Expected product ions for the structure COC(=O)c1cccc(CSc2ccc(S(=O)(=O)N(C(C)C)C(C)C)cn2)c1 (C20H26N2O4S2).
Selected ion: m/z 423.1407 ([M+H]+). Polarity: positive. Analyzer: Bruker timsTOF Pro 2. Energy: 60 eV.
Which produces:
strong (>30%): 149.0603 [C9H9O2+] 119.0495 [C8H7O+] 91.0543 [C7H7+]
medium (5-30%): 198.0374 [C12H8NS+] 106.0413 [C7H6O+] 90.0465 [C7H6+]
Collision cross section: 197.1
